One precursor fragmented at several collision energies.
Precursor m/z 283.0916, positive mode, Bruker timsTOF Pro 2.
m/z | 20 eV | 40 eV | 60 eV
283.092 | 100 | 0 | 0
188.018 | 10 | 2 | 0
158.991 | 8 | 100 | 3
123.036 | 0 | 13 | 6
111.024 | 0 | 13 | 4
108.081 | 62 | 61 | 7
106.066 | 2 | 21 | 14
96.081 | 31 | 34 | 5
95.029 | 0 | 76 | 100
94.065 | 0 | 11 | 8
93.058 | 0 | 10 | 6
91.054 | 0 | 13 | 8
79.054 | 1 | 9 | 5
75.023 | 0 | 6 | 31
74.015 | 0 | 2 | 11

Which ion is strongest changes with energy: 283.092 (C13H16FN2O2S+) at the low end, 95.029 (C6H4F+) at the high end.
Question: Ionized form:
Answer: [M+H]+
Question: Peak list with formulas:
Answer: 188.018 C7H7FNO2S+; 158.991 C6H4FO2S+; 108.081 C7H10N+; 106.066 C7H8N+; 96.081 C6H10N+; 95.029 C6H4F+; 94.065 C6H8N+; 75.023 C6H3+
Question: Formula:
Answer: C13H15FN2O2S
Question: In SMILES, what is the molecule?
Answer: N#CCCN(CC1CC1)S(=O)(=O)c1ccccc1F
Question: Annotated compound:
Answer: N-(2-cyanoethyl)-N-(cyclopropylmethyl)-2-fluorobenzene-1-sulfonamide
